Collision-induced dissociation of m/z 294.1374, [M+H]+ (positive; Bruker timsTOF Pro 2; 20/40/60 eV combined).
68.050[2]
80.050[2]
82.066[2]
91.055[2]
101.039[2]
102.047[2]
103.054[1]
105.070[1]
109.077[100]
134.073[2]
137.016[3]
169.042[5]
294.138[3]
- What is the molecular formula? C15H20ClN3O
- Assign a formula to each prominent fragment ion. 169.042 C9H10ClO+; 137.016 C8H6Cl+; 109.077 C6H9N2+
- Anyone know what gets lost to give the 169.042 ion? C6H11N3
- Propose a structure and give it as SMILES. COCC(NCc1nn(C)cc1C)c1ccc(Cl)cc1
